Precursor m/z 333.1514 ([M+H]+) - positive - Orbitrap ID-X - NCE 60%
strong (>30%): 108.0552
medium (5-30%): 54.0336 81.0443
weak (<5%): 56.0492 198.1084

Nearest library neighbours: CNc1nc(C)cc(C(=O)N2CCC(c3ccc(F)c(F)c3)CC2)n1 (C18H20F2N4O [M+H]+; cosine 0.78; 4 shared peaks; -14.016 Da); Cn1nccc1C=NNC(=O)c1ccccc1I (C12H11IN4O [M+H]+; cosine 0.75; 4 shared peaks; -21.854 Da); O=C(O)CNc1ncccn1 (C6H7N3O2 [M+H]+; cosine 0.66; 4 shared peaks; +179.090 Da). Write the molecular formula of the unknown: C17H18F2N4O. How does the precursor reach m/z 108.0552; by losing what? C12H13F2NO. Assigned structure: O=C(C1NCc2[nH]ncc21)N1CCC(c2cccc(F)c2F)CC1.
